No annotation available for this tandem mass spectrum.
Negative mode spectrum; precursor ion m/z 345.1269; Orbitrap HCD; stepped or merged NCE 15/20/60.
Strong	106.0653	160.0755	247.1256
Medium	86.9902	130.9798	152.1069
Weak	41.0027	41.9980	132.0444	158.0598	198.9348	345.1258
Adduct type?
[M-H]-
Neutral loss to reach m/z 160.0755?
C8H11NO2S
Which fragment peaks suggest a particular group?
41.9980 = cyanate
What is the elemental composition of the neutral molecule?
C18H22N2O3S
Index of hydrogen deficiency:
9
Contained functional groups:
carboxylic acid; lactam; thioether; benzene ring
Give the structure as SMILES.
Cc1ccc(N=C2SC(CC(=O)O)C(=O)N2C2CCCCC2)cc1
